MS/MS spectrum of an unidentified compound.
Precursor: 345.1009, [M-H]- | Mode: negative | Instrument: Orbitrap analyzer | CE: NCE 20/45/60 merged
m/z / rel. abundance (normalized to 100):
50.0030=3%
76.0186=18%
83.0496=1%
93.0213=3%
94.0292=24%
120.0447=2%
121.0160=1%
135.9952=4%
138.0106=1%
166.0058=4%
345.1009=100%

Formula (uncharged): C18H19ClN2O3. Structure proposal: c1cc(OCC2CCCO2)ncc1C(=O)NCc1ccc(Cl)cc1.
